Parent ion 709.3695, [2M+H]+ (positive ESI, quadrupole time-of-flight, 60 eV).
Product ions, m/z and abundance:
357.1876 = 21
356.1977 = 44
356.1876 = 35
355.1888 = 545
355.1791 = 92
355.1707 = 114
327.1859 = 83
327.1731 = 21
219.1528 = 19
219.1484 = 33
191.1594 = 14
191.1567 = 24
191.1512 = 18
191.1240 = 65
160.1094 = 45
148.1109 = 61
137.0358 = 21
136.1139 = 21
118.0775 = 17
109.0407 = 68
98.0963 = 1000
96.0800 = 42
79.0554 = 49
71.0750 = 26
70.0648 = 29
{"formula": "C18H22N6O2", "precursor_ion": "C36H45N12O4+", "groups": "tertiary amine; piperidine; furan", "name": "6-[3-(furan-2-yl)-1,2,4-oxadiazol-5-yl]-1-(1-methylpiperidin-4-yl)-4,5,6,7-tetrahydro-1H-1,2,3-benzotriazole", "smiles": "CN1CCC(n2nnc3c2CC(c2nc(-c4ccco4)no2)CC3)CC1"}
